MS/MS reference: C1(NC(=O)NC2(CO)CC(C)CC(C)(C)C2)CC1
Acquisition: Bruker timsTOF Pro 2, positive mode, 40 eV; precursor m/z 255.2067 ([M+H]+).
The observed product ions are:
{"msms": {"67.0541": [9, "C5H7+"], "69.0701": [3, "C5H9+"], "79.0543": [9, "C6H7+"], "81.0700": [50, "C6H9+"], "93.0704": [7, "C7H9+"], "95.0858": [100, "C7H11+"], "101.0716": [5, "C4H9N2O+"], "109.1018": [10, "C8H13+"], "137.1326": [27, "C10H17+"]}}
Collision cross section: 158.7
